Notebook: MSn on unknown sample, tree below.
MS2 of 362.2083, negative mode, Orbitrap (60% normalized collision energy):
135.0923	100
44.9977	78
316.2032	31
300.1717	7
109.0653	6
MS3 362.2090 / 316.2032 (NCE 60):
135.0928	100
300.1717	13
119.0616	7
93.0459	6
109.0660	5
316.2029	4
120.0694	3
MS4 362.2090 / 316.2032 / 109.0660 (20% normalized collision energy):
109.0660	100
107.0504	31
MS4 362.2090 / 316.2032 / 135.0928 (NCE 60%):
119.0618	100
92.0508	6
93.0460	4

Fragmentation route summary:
C19H28N3O4-, minus CH2O2 gives C18H26N3O2-, minus C11H17N3O gives C7H9O-
C19H28N3O4-, minus CH2O2 gives C18H26N3O2-, minus C10H15NO2 gives C8H11N2-
{"adduct": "[M+HCOO]-", "formula": "C18H27N3O2", "smiles": "CC(C)c1cncc(NC(=O)C2CCC(C(=O)N(C)C)CC2)c1"}
